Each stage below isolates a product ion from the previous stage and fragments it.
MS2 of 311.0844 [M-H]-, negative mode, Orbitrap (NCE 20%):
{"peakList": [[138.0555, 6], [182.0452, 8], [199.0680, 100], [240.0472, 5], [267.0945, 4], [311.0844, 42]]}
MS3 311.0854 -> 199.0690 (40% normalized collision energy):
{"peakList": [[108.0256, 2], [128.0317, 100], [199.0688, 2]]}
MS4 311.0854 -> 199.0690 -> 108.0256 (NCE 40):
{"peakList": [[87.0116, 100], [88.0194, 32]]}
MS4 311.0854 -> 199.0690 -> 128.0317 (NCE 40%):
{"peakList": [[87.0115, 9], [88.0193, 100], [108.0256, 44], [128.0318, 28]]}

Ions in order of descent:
C14H13F2N2O4- -(C5H4O3)-> C9H9F2N2O- -(C3H6FNO)-> C6H3FN-
C14H13F2N2O4- -(C5H4O3)-> C9H9F2N2O- -(C3H5NO)-> C6H4F2N-
Question: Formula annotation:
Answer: C14H14F2N2O4
Question: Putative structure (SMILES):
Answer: CN(CC(=O)Nc1cc(F)cc(F)c1)C(=O)C1CC1C(=O)O
